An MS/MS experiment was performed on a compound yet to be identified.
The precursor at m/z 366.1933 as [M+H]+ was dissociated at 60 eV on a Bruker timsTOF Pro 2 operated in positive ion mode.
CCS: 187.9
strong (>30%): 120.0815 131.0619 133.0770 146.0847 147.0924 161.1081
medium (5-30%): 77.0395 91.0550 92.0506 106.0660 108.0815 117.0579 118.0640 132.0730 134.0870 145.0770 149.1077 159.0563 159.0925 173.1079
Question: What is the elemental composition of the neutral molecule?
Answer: C20H23N5O2
Question: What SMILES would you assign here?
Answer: C(=O)(Cc1ccc2cn[nH]c2c1)N1CCc2c(ncn2C)C12CCOCC2
